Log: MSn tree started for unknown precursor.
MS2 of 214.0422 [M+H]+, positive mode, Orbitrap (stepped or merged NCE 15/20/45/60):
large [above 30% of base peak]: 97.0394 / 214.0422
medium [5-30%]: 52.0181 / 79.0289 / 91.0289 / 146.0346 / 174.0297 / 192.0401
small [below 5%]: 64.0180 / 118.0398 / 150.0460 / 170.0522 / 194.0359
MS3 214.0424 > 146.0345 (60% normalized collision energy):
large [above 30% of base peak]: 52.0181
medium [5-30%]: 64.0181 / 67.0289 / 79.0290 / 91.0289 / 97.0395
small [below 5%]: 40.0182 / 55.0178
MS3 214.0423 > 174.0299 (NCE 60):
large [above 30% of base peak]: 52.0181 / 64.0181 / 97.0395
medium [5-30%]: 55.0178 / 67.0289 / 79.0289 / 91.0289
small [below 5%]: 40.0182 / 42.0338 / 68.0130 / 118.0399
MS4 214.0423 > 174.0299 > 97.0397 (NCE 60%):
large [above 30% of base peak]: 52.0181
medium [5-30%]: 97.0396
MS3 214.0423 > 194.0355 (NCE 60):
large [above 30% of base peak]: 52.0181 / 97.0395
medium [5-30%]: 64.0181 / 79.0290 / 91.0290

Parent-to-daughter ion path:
C8H6F2N3O2+ -(CH2F2O)-> C7H4N3O+
C8H6F2N3O2+ -(F2H2)-> C8H4N3O2+
C8H6F2N3O2+ -(FH)-> C8H5FN3O2+
1. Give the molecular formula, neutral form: C8H5F2N3O2
2. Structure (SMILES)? O=C(O)c1c(C(F)F)nc2cnccn12
